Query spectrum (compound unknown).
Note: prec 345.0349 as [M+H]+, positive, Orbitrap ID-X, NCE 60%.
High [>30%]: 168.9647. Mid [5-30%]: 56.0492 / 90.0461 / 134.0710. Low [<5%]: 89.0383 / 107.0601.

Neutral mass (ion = [M+H]+): 345.0349 - 1.0073 = 344.0276 Da.
Elemental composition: C15H13BrN4O, +1.0 ppm, RDBE 11.
The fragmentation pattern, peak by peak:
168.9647 C7H6Br+, loss of C8H8N4O
134.0710 C7H8N3+, loss of C8H6BrNO
90.0461 C7H6+, loss of C8H8BrN4O
Putative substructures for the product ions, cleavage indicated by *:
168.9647 *Cc1ccc(Br)cc1
134.0710 *c1ccc2nc(C)cn2n1
90.0461 *Cc1ccc(*)cc1
Result: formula C15H13BrN4O, SMILES Cc1cn2nc(C(=O)NCc3ccc(Br)cc3)ccc2n1
